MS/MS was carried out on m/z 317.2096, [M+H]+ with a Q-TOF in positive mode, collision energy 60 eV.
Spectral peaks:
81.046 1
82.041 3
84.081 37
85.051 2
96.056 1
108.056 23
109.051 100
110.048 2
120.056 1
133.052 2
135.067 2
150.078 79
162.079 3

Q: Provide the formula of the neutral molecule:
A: C16H24N6O
Q: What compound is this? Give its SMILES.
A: Cc1cc(NC2CCN(C(=O)CC(C)C)CC2)n2ncnc2n1
Q: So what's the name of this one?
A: 3-methyl-1-[4-({5-methyl-[1,2,4]triazolo[1,5-a]pyrimidin-7-yl}amino)piperidin-1-yl]butan-1-one
